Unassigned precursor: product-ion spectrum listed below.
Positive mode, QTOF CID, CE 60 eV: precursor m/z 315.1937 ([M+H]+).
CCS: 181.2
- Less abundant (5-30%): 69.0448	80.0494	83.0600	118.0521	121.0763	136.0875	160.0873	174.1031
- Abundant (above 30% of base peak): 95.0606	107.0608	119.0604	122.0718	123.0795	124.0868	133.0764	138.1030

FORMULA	C16H22N6O
SMILES	CC(C)c1nccc(NC2CCC(=O)NC2c2cnn(C)c2)n1
